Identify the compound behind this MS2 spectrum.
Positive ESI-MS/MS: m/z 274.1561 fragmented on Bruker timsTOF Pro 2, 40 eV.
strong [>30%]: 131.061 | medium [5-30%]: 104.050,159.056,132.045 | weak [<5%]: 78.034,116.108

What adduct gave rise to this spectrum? [M+H]+. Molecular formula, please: C15H19N3O2. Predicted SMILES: CC1CN(C(=O)Cc2cnn3ccccc23)CCCO1.
